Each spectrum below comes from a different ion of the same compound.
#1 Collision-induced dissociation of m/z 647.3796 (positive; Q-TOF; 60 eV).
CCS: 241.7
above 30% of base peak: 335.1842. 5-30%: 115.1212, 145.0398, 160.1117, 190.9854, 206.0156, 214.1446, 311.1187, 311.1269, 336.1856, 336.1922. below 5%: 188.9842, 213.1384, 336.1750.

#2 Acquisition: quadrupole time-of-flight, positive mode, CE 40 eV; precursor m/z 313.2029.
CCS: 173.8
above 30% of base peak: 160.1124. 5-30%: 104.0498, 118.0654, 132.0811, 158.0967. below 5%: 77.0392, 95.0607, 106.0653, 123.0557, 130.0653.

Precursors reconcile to 312.1952 from 647.3796 as [2M+Na]+, 312.1956 from 313.2029 as [M+H]+.
Molecular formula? C18H24N4O
Q: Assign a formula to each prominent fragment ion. from the [2M+Na]+ precursor, 335.1842 C18H24N4NaO+; 214.1446 C12H19N2Na+; 160.1117 C11H14N+; 145.0398 C8H5N2O+; 115.1212 C6H15N2+
Connectivity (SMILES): CN(C(=O)Cc1ccn(C)n1)C1CCCN(c2ccccc2)C1
